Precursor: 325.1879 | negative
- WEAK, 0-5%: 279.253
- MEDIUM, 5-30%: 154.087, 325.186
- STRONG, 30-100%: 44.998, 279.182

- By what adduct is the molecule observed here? [M+HCOO]-
- What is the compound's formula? C14H24N4O2
- Which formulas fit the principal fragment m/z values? 279.182 C14H23N4O2-; 154.087 C8H12NO2-
- Key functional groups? alcohol, urea, pyrazole
- Annotation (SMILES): CCc1nn(C)cc1NC(=O)NCC1(O)CCCCC1
- Which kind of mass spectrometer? Orbitrap ID-X
- CE: NCE 15
